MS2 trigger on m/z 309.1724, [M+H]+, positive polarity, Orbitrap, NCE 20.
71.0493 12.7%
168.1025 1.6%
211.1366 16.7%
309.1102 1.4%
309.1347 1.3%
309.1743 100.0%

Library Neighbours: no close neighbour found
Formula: C15H21FN4O2
Fragments: 71.0493 C4H7O+
Smiles: CCc1ncnc(N2CCN(C(=O)C3CCCO3)CC2)c1F
